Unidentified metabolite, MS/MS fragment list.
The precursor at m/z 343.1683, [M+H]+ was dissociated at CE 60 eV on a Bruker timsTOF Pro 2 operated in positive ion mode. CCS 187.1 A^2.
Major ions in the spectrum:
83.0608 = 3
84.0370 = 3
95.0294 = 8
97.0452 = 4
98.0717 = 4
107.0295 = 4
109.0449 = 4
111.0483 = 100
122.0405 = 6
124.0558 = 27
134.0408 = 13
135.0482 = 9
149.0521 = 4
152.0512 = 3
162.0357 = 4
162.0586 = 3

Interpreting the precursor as [M+H]+ gives M = 343.1683 - 1.0073, i.e. 342.1610 Da.
Mass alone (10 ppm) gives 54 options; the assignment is C17H19FN6O, error +1.7 ppm, RDBE 11.
Reading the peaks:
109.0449 C7H6F+, loss of C10H14N6O; fluorobenzyl
98.0717 C4H8N3+, loss of C13H12FN3O
97.0452 C6H6F+, loss of C11H14N6O
95.0294 C6H4F+, loss of C11H16N6O
Product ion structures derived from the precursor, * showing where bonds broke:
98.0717 *Nc1cc(C)nn1*
97.0452 *c1ccc(F)cc1
95.0294 *c1ccc(F)cc1
Record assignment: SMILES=n1(-c2ccc(F)cc2)cc(C(=O)Nc2cc(C)nn2C(C)(C)C)nn1; formula=C17H19FN6O
